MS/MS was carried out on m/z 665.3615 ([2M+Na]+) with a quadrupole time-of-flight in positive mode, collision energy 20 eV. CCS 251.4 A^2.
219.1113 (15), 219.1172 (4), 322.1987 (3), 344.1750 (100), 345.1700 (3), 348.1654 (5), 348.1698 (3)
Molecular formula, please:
C17H24FN3O2
Formula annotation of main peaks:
344.1750 C17H24FN3NaO2+
Which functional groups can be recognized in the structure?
amide, urea, benzene ring, piperidine, aryl fluoride
Which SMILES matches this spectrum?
C(NC(=O)NCCc1ccc(F)cc1C)C(=O)N1CCCCC1
Proposed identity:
3-[2-(4-fluoro-2-methylphenyl)ethyl]-1-[2-oxo-2-(piperidin-1-yl)ethyl]urea
